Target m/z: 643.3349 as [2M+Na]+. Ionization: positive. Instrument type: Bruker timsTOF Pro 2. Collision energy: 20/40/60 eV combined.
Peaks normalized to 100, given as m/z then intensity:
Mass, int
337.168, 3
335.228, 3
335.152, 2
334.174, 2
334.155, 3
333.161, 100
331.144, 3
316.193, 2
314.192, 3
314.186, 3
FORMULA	C16H26N2O2S
